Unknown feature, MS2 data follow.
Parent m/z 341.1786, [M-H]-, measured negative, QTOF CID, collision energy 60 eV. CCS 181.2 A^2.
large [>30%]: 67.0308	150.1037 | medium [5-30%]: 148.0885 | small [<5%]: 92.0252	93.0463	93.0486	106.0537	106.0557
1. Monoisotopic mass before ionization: 342.1856
2. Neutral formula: C19H23FN4O
3. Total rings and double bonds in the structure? 10
4. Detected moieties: urea, benzene ring, piperidine, pyrazole, aryl fluoride
5. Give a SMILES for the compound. c1(C2(CNC(=O)N3CCCCC3c3cc[nH]n3)CC2)cccc(F)c1
6. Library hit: N-{[1-(3-fluorophenyl)cyclopropyl]methyl}-2-(1H-pyrazol-3-yl)piperidine-1-carboxamide
